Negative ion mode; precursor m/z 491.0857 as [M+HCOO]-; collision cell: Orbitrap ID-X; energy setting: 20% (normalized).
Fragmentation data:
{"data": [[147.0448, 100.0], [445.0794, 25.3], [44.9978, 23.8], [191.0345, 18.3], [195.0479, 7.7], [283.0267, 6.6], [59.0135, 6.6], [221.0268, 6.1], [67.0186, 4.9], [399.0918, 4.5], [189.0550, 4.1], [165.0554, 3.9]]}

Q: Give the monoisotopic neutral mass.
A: 446.0883
Q: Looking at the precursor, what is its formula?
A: C19H23O13S-
Q: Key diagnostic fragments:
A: 59.0135 = acetate or sugar cross-ring ion
Q: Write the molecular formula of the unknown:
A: C18H22O11S
Q: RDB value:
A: 8
Q: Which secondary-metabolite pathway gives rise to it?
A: Terpenoids > Monoterpenoids > Iridoids monoterpenoids
Q: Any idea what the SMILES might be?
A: CSC(=O)OCC1=CC2OC(=O)C3=COC(OC4OC(CO)C(O)C(O)C4O)C1C32
Q: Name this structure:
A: Paederoside
